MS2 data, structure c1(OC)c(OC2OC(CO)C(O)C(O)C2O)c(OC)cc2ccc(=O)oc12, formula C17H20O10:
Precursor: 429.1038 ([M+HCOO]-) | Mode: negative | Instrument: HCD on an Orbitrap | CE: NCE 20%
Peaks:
44.9978/125,206.0223/22,221.0455/1000
